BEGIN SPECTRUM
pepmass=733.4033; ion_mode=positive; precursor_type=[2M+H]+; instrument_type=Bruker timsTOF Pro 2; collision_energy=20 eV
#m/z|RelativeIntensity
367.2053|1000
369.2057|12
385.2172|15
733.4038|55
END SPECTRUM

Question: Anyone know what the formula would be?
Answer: C19H30N2O3S
Question: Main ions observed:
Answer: 367.2053 C19H31N2O3S+
